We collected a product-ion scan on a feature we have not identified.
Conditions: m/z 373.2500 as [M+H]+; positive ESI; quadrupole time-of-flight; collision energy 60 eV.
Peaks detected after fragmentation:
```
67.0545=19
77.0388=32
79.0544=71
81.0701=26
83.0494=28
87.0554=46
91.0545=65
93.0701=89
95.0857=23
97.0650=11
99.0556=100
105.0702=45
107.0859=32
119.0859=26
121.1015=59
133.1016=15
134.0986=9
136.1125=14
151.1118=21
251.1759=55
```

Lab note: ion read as [M+H]+, so M = 373.2500 - 1.0073 = 372.2427 Da.
Candidate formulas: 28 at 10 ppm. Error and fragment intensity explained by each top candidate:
C19H33FN2O4 +0.8 ppm, 100%
C15H32N8OS +2.0 ppm, 99%
C22H32N2O3 +3.8 ppm, 99%
C17H30F2N6O -5.9 ppm, 100%
C15H29FN8O2 +8.0 ppm, 100%
Tied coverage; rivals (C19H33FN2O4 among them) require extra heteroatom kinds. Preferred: C22H32N2O3, +3.8 ppm, RDBE 8.
Annotated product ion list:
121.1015 C9H13+, loss of C13H20N2O3
99.0556 C4H7N2O+, loss of C18H26O2
93.0701 C7H9+, loss of C15H24N2O3
91.0545 C7H7+, loss of C15H26N2O3
79.0544 C6H7+, loss of C16H26N2O3
Match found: C22H32N2O3 / Cc1cc(C)cc(OCCNC(=O)N2CC3(CCOCC3)C3CCCC32)c1
